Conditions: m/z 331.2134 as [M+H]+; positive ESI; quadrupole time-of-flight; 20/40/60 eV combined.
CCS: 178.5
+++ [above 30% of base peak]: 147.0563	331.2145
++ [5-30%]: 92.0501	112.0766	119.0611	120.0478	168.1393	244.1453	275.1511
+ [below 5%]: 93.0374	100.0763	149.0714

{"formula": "C18H26N4O2", "smiles": "CCC1CN(C(=O)c2cncnc2C2CC2)CC1N1CCOCC1"}
